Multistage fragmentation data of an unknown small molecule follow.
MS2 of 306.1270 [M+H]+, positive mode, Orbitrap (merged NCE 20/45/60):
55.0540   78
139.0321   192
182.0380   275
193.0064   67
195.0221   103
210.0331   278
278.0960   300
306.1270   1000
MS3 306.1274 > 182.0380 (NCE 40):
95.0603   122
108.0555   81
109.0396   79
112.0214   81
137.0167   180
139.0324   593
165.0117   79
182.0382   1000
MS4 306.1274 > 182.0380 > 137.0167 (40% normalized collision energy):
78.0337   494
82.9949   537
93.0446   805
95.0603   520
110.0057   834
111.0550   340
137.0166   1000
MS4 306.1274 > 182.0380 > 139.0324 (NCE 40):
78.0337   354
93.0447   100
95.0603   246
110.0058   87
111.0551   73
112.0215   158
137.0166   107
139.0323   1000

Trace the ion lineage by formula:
C15H20N3O2S+ -(C8H12O)-> C7H8N3OS+ -(CH3NO)-> C6H5N2S+
C15H20N3O2S+ -(C8H12O)-> C7H8N3OS+ -(CHNO)-> C6H7N2S+
Formula	C15H19N3O2S
Smiles	CCC1(CNC(=O)c2cnc3c(c2)NC(=O)CS3)CCC1
